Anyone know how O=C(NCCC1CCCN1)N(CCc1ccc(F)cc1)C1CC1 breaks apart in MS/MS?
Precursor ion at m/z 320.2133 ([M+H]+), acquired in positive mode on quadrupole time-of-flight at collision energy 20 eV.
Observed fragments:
LARGE (above 30% of base peak): 141.1032 [C7H13N2O+]. MEDIUM (5-30%): 180.1191 [C11H15FN+]; 320.2140 [C18H27FN3O+].
CCS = 168.5
